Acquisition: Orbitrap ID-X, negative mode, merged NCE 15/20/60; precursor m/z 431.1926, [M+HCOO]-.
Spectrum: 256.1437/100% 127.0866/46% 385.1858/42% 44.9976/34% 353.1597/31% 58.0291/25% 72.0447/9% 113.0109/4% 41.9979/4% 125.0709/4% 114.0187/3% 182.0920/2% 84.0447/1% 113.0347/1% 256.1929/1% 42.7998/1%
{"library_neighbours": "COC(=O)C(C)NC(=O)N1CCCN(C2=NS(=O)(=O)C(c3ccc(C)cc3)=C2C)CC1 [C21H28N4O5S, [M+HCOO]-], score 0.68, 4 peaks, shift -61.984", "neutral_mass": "386.1954", "candidate_formulas": "C14H35N4O2PS2 (+1.3 ppm), C18H34ClF2O2P (-2.3 ppm), C20H26N4O4 (-2.6 ppm), C14H31ClN4O6 (+3.1 ppm), C13H32ClN6O3P (-4.7 ppm); 39 CHNOPSFCl formulas within 5 ppm", "formula": "C20H26N4O4", "precursor_ion": "C21H27N4O6-", "fragments": "385.1858 C20H25N4O4-, 353.1597 C19H21N4O3-, 256.1437 C15H18N3O-, 127.0866 C6H11N2O-, 72.0447 C3H6NO-, 58.0291 C2H4NO-, 44.9976 CHO2-, 41.9979 CNO-", "groups": "ester; amide; methoxy; urea; benzene ring; indole; piperazine", "smiles": "COC(=O)C(C)NC(=O)N1CCN(C(=O)CCc2c[nH]c3ccccc23)CC1"}
